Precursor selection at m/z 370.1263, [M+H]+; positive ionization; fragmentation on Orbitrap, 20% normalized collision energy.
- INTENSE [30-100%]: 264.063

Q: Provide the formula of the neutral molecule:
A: C18H18F3NO4
Q: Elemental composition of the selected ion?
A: C18H19F3NO4+
Q: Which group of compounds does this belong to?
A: Benzenoids > Benzene and substituted derivatives > Benzoic acids and derivatives
Q: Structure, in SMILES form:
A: O=C(OCCOCCO)c1ccccc1Nc1cccc(C(F)(F)F)c1
Q: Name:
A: Etofenamate
